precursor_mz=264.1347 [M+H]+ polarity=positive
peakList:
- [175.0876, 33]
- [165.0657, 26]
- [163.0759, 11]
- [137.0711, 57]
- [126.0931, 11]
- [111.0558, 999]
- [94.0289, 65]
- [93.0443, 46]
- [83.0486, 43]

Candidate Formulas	C13H17N3O3 (+1.6 ppm), C12H22ClNO3 (-5.3 ppm), C13H20ClF2N (+8.3 ppm); 11 CHNOPSFCl formulas within 10 ppm
Formula	C13H17N3O3
Fragments	137.0711 C7H9N2O+; 111.0558 C5H7N2O+; 94.0289 C5H4NO+; 93.0443 C5H5N2+; 83.0486 C5H7O+
Name	2-(cyclobutylformamido)-N-(3-hydroxypyridin-2-yl)propanamide
Smiles	CC(NC(=O)C1CCC1)C(=O)Nc1ncccc1O
Instrument	Bruker timsTOF Pro 2
Collision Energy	40 eV
Ccs	160.8
